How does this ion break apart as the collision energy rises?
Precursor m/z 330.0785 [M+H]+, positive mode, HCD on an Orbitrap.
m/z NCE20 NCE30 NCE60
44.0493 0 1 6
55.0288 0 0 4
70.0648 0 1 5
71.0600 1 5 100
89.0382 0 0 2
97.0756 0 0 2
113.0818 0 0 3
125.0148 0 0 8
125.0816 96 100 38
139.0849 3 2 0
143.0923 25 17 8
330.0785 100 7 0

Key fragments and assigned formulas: 125.0816 C5H9N4+
Neutral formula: C12H16ClN5O2S
What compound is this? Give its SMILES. c1(C)cc(S(=O)(=O)NCc2nc(N(C)C)n[nH]2)ccc1Cl
What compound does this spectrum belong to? 4-chloro-N-{[5-(dimethylamino)-4H-1,2,4-triazol-3-yl]methyl}-3-methylbenzene-1-sulfonamide
